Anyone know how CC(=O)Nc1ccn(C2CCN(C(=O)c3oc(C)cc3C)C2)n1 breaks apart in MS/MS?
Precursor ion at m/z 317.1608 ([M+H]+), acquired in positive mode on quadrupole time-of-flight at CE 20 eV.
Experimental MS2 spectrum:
{221.104, 100%} <C10H13N4O2+>
{123.045, 49%} <C7H7O2+>
{275.151, 43%} <C14H19N4O2+>
{317.161, 39%} <C16H21N4O3+>
{179.094, 16%} <C8H11N4O+>
{192.102, 7%} <C11H14NO2+>
{299.151, 6%} <C16H19N4O2+>
{126.066, 3%} <C5H8N3O+>
{178.098, 3%} <C9H12N3O+>
{108.056, 3%} <C5H6N3+>
CCS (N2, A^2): 168.8
